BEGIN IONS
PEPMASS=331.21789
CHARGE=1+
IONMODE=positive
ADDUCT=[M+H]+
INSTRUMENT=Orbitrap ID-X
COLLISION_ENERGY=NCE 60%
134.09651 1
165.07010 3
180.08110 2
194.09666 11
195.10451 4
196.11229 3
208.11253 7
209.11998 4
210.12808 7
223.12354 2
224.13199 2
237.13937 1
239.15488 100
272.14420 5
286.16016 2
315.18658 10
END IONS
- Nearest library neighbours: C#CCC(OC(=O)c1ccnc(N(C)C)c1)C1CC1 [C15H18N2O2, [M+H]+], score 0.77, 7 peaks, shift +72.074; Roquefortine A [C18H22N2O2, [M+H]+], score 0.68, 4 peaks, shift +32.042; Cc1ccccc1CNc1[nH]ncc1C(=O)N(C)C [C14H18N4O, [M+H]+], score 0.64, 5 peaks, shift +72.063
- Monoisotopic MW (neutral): 330.2096
- Candidate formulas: C20H27FN2O (-0.4 ppm), C23H26N2 (+3.1 ppm), C15H27F5N2 (+3.6 ppm), C17H28F2N2O2 (-3.8 ppm); 8 CHNOPSFCl formulas within 5 ppm
- Give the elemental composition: C23H26N2
- Exercise: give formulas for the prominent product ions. 315.18658 C22H23N2+, 239.15488 C16H19N2+, 194.09666 C14H12N+
- RDBE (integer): 12
- Identify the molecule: Leucomalachite green
- Propose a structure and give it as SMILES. CN(C)c1ccc(C(c2ccccc2)c2ccc(N(C)C)cc2)cc1
